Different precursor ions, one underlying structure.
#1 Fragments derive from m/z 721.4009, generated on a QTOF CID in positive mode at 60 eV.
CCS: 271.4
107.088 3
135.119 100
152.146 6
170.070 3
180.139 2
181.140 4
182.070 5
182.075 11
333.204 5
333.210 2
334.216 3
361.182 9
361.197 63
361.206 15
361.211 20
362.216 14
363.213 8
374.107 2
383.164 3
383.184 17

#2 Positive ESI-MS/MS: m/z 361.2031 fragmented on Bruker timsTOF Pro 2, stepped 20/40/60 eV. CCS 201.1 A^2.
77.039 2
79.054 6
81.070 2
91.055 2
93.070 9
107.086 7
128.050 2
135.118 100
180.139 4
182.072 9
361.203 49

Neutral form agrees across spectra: 360.1968 from 721.4009 as [2M+H]+, 360.1958 from 361.2031 as [M+H]+.
Q: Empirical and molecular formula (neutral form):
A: C22H24N4O
Q: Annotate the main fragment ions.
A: from the [M+H]+ precursor, 182.072 C11H8N3+, 135.118 C10H15+, 107.086 C8H11+, 93.070 C7H9+, 79.054 C6H7+
Q: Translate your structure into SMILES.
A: N#Cc1cccc(-c2c[nH]c(CNC(=O)C34CC5CC(CC(C5)C3)C4)n2)c1
Q: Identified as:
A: N-{[4-(3-cyanophenyl)-1H-imidazol-2-yl]methyl}adamantane-1-carboxamide
